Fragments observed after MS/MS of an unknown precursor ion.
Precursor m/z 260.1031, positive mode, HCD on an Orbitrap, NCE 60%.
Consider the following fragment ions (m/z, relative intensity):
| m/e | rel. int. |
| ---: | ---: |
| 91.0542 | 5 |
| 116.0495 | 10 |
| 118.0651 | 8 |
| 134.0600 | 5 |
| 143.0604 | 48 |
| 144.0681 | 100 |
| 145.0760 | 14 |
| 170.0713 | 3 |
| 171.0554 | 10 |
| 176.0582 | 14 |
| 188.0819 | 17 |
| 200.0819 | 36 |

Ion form [M+H]+; neutral M computed as 260.1031 - 1.0073 = 259.0958.
Formula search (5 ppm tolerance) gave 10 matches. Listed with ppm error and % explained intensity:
C13H13N3O3 +0.5 ppm, 100%
C11H15F2N3S +1.3 ppm, 50%
C6H19ClN5O2P -2.6 ppm, 15%
C8H14ClN7O +3.8 ppm, 35%
C7H14N7O2P +4.5 ppm, 100%
Fragment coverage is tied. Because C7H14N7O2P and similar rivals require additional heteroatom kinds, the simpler C13H13N3O3 is chosen (+0.5 ppm; RDBE 9).
Candidate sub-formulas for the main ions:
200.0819 C11H10N3O+, loss of acetic acid (C2H4O2)
188.0819 C10H10N3O+, loss of C3H4O2
171.0554 C10H7N2O+, loss of C3H7NO2
145.0760 C9H9N2+, loss of C4H5NO3
144.0681 C9H8N2+, loss of C4H6NO3
143.0604 C9H7N2+, loss of C4H7NO3
116.0495 C8H6N+, loss of C5H8N2O3
Output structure O=C(O)CCNC(=O)c1cccc(-n2ccnc2)c1, formula C13H13N3O3.
